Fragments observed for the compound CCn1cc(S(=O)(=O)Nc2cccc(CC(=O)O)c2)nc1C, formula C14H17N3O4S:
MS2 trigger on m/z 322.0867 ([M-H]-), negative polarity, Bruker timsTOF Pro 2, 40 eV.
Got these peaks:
mz,intensity,formula
81.047,164,C4H5N2-
95.026,999,
96.034,190,
106.067,109,C7H8N-
112.982,81,C3HN2OS-
130.064,294,
130.068,277,
142.990,102,
143.999,392,C4H4N2O2S-
172.031,375,C6H8N2O2S-
186.102,260,
186.108,70,
250.063,117,
250.067,213,C11H12N3O2S-
